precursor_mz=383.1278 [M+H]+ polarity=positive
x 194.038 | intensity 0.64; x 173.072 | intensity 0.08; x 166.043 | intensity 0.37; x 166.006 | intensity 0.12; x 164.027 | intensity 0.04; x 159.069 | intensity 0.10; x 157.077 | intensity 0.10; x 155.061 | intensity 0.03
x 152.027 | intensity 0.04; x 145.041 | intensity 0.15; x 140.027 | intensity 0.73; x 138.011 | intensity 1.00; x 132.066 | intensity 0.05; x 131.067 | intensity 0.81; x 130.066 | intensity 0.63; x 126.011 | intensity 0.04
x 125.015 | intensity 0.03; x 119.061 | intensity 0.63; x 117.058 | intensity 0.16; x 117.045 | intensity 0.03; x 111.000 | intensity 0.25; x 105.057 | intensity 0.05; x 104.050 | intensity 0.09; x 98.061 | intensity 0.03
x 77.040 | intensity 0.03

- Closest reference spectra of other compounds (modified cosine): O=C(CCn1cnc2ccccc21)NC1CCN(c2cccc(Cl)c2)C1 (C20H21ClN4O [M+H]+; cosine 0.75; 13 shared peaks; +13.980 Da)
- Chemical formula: C20H19ClN4O2
- Composition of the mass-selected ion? C20H20ClN4O2+
- Which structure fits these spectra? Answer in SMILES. O=C(CCn1cnc2ccccc21)NC1CCN(c2ccc(Cl)cc2)C1=O
- Instrument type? Bruker timsTOF Pro 2
- Which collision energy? 60 eV
- CCS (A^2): 188.1
